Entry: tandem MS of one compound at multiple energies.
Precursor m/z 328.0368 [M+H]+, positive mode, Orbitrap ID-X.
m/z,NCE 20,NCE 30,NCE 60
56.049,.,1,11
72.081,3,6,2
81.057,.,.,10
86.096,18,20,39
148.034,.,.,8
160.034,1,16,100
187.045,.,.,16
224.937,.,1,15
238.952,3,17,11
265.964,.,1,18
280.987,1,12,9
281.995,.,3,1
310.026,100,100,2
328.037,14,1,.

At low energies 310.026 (C14H17BrNS+) dominates the spectrum; 160.034 (C10H8S+) does so at high energies.
1. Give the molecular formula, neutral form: C14H18BrNOS
2. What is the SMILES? CCN(CC)CC(O)c1cc2cc(Br)ccc2s1
